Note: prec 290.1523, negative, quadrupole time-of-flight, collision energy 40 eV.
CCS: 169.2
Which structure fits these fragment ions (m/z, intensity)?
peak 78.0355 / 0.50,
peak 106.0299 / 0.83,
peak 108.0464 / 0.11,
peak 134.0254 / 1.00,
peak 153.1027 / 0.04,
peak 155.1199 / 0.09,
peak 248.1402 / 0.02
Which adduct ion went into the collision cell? [M-H]-. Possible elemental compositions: C15H21N3O3 (+4.4 ppm), C15H21F4N (-4.9 ppm), C12H25N3O3S (-7.2 ppm), C12H22F5NO (-8.9 ppm), C8H18FN9O2 (+9.7 ppm); 16 CHNOPSFCl formulas within 10 ppm. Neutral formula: C15H21N3O3. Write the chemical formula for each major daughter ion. 155.1199 C8H15N2O-; 153.1027 C8H13N2O-; 134.0254 C7H4NO2-; 108.0464 C6H6NO-; 106.0299 C6H4NO-; 78.0355 C5H4N-. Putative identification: N-({1-[2-(5-hydroxypyridin-2-yl)acetyl]piperidin-2-yl}methyl)acetamide. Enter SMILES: CC(=O)NCC1CCCCN1C(=O)Cc1ccc(O)cn1.
